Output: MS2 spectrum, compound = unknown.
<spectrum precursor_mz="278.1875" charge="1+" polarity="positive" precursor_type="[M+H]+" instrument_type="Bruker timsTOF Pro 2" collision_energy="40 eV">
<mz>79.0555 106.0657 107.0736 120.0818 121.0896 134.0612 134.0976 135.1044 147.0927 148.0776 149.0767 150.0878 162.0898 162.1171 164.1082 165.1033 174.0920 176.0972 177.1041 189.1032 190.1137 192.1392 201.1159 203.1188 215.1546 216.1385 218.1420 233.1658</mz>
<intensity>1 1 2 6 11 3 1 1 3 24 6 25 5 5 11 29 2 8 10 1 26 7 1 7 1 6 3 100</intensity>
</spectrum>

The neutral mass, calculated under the [M+H]+ assumption, is 278.1875 - 1.0073 = 277.1802 Da.
For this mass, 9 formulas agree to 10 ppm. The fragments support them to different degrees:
C12H24FN3O3 +0.2 ppm, 70%
C13H28NO3P -1.6 ppm, 62%
C15H23N3O2 +4.3 ppm, 88%
C8H20FN9O +9.9 ppm, 80%
C15H23N3O2 explains m/z 215.1546 as C14H19N2+, a fragment for which C8H20FN9O has no subformula.
Record: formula C15H23N3O2; mass accuracy +4.3 ppm; RDBE 6; chosen by fragment support.
Annotated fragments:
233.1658 C14H21N2O+, loss of formamide (or NH3 + CO) (CH3NO)
216.1385 C14H18NO+, loss of CH6N2O
203.1188 C12H15N2O+, loss of C3H9NO
177.1041 C10H13N2O+, loss of C5H11NO
176.0972 C10H12N2O+, loss of C5H12NO
165.1033 C9H13N2O+, loss of C6H11NO
148.0776 C9H10NO+, loss of C6H14N2O
121.0896 C8H11N+, loss of C7H13N2O2
120.0818 C8H10N+, loss of C7H14N2O2
Cleavage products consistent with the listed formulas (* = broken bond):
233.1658 *C(NC(=O)c1ccc(C(C)C)nc1)C(C)(C)C
177.1041 *C(*)NC(=O)c1ccc(C(C)C)nc1
176.0972 *C(*)NC(=O)c1ccc(C(C)C)nc1
165.1033 *NC(=O)c1ccc(C(C)C)nc1
The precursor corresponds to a C15H23N3O2 species with structure CC(C)c1ccc(C(=O)NC(C(N)=O)C(C)(C)C)cn1.
